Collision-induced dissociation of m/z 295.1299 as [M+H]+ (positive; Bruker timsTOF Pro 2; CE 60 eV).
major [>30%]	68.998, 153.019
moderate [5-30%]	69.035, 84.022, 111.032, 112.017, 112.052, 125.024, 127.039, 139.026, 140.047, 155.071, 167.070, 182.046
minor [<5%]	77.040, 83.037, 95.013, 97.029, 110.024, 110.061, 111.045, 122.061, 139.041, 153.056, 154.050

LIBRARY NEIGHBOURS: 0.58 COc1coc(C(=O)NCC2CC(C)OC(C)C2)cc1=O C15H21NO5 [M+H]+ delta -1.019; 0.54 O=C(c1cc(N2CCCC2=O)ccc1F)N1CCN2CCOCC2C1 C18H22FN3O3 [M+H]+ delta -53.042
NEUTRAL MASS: 294.1216
CANDIDATE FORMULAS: C12H23FN2OS2 (-3.3 ppm), C14H18N2O5 (+3.6 ppm), C11H22N2O5S (-7.9 ppm), C15H19FN2OS (+8.2 ppm); 32 CHNOPSFCl formulas within 10 ppm
FORMULA: C14H18N2O5
SMILES: CCC1C(=O)NCCCN1C(=O)c1cc(=O)c(OC)co1
NAME: (3S)-3-ethyl-4-(5-methoxy-4-oxo-4H-pyran-2-carbonyl)-1,4-diazepan-2-one
